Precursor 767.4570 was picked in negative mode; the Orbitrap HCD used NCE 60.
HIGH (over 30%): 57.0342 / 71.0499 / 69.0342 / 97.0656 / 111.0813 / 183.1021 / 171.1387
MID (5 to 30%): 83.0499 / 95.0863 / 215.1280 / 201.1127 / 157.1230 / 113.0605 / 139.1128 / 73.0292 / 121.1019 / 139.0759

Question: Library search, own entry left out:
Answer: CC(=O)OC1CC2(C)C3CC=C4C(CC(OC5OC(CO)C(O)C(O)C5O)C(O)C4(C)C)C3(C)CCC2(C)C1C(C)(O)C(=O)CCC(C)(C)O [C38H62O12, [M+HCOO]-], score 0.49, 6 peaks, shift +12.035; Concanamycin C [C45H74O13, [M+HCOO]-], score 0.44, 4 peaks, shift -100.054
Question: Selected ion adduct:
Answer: [M-H]-
Question: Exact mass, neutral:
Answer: 768.4660
Question: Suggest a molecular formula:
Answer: C41H68O13
Question: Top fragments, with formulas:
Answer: 111.0813 C7H11O-; 97.0656 C6H9O-; 71.0499 C4H7O-; 69.0342 C4H5O-; 57.0342 C3H5O-
Question: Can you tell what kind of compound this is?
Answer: Carboxylic acids and derivatives / Tetracarboxylic acids and derivatives
Question: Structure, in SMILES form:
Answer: C1(CC(C)OC(=O)C(C)C2CCC(CC(C)OC(=O)C(C)C3CCC(CC(O)CC)O3)O2)CCC(C(C)C(=O)OC(C)CC2CCC(C(C)C(=O)O)O2)O1
